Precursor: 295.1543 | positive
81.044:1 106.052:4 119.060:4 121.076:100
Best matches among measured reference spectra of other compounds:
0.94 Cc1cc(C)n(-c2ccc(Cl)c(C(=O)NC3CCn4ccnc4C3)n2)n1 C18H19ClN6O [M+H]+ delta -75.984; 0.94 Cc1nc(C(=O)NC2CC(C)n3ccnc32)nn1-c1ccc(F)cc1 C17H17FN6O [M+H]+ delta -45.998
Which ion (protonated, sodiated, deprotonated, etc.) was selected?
[M+H]+
Neutral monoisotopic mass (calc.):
294.1481
Deduce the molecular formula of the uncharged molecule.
C17H18N4O
Which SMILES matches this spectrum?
O=C(Cn1ccc2ccccc21)NC1CCn2ccnc2C1
Instrument:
Orbitrap ID-X
CE:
NCE 60%
